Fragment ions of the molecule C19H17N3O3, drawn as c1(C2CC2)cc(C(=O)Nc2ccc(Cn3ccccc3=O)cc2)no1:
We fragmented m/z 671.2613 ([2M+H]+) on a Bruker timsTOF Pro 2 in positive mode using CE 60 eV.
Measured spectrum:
241.098 100 "C14H13N2O2+"
132.045 18 "C8H6NO+"
107.050 12
136.040 3 "C7H6NO2+"
CCS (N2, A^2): 256.7
